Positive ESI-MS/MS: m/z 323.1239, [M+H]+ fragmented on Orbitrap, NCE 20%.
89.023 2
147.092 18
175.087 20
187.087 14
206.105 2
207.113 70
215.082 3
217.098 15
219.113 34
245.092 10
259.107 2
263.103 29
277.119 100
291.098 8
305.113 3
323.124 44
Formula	C15H18N2O6
Fragments	277.119 C14H17N2O4+; 263.103 C13H15N2O4+; 219.113 C12H15N2O2+; 207.113 C11H15N2O2+; 175.087 C10H11N2O+
Rdbe	8
Name	(2-{[1-(methoxycarbonyl)-1,2,3,4-tetrahydroquinolin-6-yl]amino}-2-oxoethoxy)acetic acid
Smiles	c1cc2c(cc1NC(=O)COCC(=O)O)CCCN2C(=O)OC
